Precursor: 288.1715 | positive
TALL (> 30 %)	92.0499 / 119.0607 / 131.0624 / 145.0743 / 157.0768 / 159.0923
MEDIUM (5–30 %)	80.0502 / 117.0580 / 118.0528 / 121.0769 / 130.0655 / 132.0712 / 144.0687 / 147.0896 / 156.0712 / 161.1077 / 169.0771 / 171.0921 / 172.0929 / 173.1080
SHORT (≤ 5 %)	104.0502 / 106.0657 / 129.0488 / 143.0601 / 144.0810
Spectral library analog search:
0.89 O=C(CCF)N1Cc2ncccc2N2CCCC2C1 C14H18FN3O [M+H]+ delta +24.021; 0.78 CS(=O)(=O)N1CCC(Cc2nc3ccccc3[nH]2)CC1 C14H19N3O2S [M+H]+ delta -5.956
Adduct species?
[M+H]+
Possible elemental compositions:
C9H21N9S (+0.6 ppm), C14H26NO3P (-2.8 ppm), C16H21N3O2 (+2.9 ppm), C13H25ClF3N (+5.1 ppm), C11H22ClN7 (+5.9 ppm); 15 CHNOPSFCl formulas within 10 ppm
Write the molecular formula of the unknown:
C16H21N3O2
What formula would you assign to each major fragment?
159.0923 C10H11N2+, 157.0768 C10H9N2+, 131.0624 C8H7N2+, 119.0607 C7H7N2+, 92.0499 C6H6N+
Identify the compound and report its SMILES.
O=C(C(O)C1CC1)N1Cc2ncccc2N2CCCC2C1
Common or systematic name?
2-cyclopropyl-2-hydroxy-1-[(6S)-2,8,11-triazatricyclo[8.4.0.0,2,6]tetradeca-1(14),10,12-trien-8-yl]ethan-1-one
MS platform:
Bruker timsTOF Pro 2
Energy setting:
60 eV
Collision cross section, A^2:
164.4
